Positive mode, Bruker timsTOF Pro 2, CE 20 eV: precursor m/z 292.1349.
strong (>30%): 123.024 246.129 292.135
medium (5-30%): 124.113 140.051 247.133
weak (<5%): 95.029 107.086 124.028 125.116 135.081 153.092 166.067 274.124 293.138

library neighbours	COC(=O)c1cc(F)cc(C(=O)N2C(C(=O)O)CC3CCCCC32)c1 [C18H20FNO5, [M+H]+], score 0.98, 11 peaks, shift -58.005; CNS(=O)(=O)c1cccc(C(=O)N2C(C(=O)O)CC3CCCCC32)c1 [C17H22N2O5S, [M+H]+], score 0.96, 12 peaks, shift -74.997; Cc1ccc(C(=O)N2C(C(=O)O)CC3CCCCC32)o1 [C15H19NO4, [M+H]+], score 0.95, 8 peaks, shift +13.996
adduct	[M+H]+
neutral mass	291.1271
formula	C16H18FNO3
smiles	O=C(O)C1CC2CCCCC2N1C(=O)c1cccc(F)c1
